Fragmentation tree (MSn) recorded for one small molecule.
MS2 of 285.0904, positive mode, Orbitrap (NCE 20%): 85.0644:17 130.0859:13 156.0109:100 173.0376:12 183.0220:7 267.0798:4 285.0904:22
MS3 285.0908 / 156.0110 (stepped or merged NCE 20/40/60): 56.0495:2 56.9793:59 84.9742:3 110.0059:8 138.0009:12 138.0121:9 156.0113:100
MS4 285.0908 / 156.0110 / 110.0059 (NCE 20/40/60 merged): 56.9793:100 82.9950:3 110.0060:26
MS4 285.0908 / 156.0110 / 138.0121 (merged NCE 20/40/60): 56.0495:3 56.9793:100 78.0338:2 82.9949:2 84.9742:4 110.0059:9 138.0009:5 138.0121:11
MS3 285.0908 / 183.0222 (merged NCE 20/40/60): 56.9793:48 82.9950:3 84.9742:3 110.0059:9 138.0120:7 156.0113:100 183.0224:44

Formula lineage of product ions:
C12H17N2O4S+, minus C6H11NO2 gives C6H6NO2S+, minus CH2O2 gives C5H4NS+
C12H17N2O4S+, minus C5H10O2 gives C7H7N2O2S+
1. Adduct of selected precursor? [M+H]+
2. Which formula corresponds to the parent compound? C12H16N2O4S
3. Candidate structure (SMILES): O=C(O)c1csc(CCNC(=O)C2CCCCO2)n1
